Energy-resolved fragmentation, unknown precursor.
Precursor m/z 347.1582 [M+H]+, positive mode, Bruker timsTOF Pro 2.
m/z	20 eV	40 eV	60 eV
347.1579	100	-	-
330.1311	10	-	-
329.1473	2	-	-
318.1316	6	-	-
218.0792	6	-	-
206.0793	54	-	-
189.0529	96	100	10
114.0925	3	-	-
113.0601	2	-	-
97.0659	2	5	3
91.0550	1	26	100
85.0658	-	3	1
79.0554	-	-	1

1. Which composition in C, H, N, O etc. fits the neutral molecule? C16H21F3N2O3
2. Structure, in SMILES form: NCC1(C(=O)NCc2ccccc2OCC(F)(F)F)CCOCC1
